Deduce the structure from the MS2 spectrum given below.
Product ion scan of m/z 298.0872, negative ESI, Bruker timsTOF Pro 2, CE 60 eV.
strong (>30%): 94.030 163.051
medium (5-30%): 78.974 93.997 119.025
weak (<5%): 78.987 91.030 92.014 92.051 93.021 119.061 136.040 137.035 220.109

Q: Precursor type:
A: [M-H]-
Q: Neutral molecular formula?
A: C12H17N3O4S
Q: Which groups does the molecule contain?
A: amide, phenol, sulfonamide, pyridine, piperidine
Q: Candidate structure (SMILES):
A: CS(=O)(=O)N1CCCC(NC(=O)c2cccnc2O)C1
